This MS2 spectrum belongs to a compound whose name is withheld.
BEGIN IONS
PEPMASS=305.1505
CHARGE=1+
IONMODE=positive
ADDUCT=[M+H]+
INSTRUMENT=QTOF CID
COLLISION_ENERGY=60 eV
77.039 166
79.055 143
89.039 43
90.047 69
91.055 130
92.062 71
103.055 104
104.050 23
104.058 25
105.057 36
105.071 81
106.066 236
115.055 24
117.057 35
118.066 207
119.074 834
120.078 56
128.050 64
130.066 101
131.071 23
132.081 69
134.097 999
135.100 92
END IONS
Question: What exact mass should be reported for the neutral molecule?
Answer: 304.1423
Question: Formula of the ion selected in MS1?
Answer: C16H21N2O4+
Question: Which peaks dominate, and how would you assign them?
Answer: 134.097 C9H12N+, 119.074 C8H9N+, 118.066 C8H8N+, 106.066 C7H8N+, 103.055 C8H7+, 91.055 C7H7+, 79.055 C6H7+, 77.039 C6H5+
Question: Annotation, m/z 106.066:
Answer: C7H8N+
Question: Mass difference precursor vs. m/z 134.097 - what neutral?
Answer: C7H9NO4
Question: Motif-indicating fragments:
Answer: 91.055 = benzyl/tropylium; 77.039 = phenyl
Question: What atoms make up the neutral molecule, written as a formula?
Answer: C16H20N2O4
Question: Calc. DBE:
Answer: 8
Question: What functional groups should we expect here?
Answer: ester, amide, lactam, methoxy, benzene ring
Question: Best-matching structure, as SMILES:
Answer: CCc1ccc(N2CC(C(=O)NCC(=O)OC)CC2=O)cc1
